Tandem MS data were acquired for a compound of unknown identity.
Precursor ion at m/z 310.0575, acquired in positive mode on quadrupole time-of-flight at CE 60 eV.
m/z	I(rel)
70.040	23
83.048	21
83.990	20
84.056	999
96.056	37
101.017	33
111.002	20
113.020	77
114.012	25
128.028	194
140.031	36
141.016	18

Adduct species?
[M+H]+
Q: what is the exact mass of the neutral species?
309.0496
Determine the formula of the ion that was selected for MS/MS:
C12H10F2N5OS+
Peak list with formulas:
128.028 C4H6N3S+, 113.020 C6H3F2+, 84.056 C3H6N3+
Give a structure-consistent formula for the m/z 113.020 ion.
C6H3F2+
Which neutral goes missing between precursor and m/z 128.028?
C8H4F2N2O
Empirical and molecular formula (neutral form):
C12H9F2N5OS
How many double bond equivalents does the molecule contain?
10
What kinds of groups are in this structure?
thioether, benzene ring, aryl fluoride
Structure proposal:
Cn1ncnc1SCc1nc(-c2ccc(F)c(F)c2)no1
